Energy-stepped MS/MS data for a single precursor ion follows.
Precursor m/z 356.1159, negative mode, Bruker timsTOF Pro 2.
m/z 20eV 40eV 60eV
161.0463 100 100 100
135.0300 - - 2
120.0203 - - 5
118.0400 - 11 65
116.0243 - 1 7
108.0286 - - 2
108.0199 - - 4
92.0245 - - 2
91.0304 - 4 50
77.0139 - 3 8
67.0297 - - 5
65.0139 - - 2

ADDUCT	[M-H]-
FRAGMENTS	161.0463 C7H5N4O-; 118.0400 C6H4N3-
FORMULA	C20H15N5O2
SMILES	NC(=O)c1cnn2c(C(=O)Nc3ccccc3-c3ccccc3)ccnc12
